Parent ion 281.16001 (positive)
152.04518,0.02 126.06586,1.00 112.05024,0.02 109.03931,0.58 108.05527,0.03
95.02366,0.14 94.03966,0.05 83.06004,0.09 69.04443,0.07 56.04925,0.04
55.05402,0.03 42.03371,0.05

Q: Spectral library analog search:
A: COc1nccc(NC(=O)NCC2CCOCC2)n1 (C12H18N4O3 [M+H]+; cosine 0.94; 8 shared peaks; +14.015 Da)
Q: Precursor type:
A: [M+H]+
Q: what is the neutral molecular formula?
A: C13H20N4O3
Q: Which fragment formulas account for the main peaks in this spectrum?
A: 126.06586 C5H8N3O+; 109.03931 C5H5N2O+; 95.02366 C4H3N2O+; 83.06004 C4H7N2+; 69.04443 C3H5N2+
Q: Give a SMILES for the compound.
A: C1CC(NC(=O)Nc2ccnc(OC)n2)CC(C)(C)O1
Q: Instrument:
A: Orbitrap ID-X
Q: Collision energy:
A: NCE 60
